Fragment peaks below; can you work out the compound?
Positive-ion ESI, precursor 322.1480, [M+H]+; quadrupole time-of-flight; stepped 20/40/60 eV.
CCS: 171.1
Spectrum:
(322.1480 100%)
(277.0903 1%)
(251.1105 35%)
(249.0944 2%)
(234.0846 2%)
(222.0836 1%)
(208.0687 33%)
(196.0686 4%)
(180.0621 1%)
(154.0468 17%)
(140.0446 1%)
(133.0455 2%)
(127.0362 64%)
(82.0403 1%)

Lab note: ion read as [M+H]+, so M = 322.1480 - 1.0073 = 321.1407 Da.
Taking C15H17F2N5O from the 31 candidates at 10 ppm (+1.9 ppm error, RDBE 9).
The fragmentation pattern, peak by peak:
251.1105 C12H13F2N4+, loss of C3H5NO
208.0687 C10H8F2N3+, loss of C5H10N2O
196.0686 C9H8F2N3+, loss of C6H10N2O
127.0362 C7H5F2+, loss of C8H13N5O
Annotated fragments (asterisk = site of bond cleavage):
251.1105 *N1CCn2c(Cc3c(F)cccc3F)nnc2C1
196.0686 *c1nnc(Cc2c(F)cccc2F)n1*
127.0362 *Cc1c(F)cccc1F
Annotation: CCNC(=O)N1CCn2c(Cc3c(F)cccc3F)nnc2C1, C15H17F2N5O
